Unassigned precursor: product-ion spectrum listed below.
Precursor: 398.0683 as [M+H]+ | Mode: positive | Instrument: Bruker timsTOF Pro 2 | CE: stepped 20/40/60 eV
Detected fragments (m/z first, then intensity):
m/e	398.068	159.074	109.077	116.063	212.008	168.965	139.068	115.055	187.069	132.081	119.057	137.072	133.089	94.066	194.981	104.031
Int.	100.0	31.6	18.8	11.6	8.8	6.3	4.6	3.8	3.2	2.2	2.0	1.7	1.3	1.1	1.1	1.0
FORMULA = C17H18BrF2N3O
SMILES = Cc1nn(C(F)F)c(C)c1CC(=O)NC1CC1c1ccccc1Br
